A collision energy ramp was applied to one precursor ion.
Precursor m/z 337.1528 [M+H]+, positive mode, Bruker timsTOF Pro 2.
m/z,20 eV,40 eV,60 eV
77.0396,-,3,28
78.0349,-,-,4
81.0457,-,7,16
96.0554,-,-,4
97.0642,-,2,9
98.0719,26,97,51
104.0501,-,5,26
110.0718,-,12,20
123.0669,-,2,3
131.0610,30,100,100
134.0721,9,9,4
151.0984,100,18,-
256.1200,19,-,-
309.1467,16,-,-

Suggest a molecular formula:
C16H16N8O
Which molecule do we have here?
N-[1-(2-cyanoethyl)-3-methyl-1H-pyrazol-5-yl]-2-[4-(1H-1,2,3,4-tetrazol-1-yl)phenyl]acetamide
Enter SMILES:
n1ncn(-c2ccc(CC(=O)Nc3cc(C)nn3CCC#N)cc2)n1
